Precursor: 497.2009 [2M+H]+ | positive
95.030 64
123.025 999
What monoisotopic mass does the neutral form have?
248.0961
Formula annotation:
C13H13FN2O2
State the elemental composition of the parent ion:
C26H27F2N4O4+
Which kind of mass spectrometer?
Bruker timsTOF Pro 2
CE:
60 eV
Collision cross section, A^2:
213.2
